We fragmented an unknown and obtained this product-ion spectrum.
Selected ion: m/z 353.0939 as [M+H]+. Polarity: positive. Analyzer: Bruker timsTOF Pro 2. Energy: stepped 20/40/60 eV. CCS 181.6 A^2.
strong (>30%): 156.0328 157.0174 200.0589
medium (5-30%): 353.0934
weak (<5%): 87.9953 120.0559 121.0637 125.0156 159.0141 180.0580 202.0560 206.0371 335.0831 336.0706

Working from [M+H]+: M = 353.0939 - 1.0073 = 352.0866 Da.
Taking C16H18Cl2N4O from the 125 candidates at 10 ppm (+2.4 ppm error, RDBE 9).
Which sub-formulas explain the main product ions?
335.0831 C16H17Cl2N4+, loss of water (H2O)
200.0589 C8H11ClN3O+, loss of C8H8ClN
156.0328 C6H7ClN3+, loss of C10H12ClNO
All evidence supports C16H18Cl2N4O with the connectivity Cc1c(Cl)c(C(=O)N2CCNCC2c2cccc(Cl)c2)nn1C.
